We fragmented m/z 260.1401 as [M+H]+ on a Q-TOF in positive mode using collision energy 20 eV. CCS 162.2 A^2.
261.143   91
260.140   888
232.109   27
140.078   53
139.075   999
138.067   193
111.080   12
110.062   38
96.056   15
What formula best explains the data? C14H17N3O2. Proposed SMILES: CCc1ccccc1OCc1nnc2n1CCOC2.
